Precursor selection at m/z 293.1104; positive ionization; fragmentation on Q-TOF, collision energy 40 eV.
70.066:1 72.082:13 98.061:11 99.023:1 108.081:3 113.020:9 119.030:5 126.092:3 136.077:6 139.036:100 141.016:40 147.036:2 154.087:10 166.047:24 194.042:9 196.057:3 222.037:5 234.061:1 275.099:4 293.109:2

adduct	[M+H]+
formula	C15H14F2N2O2
precursor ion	C15H15F2N2O2+
groups	amide; benzene ring; pyrrolidine; aryl fluoride
smiles	O=C(Cc1coc(-c2ccc(F)c(F)c2)n1)N1CCCC1
name	2-[2-(3,4-difluorophenyl)-1,3-oxazol-4-yl]-1-(pyrrolidin-1-yl)ethan-1-one
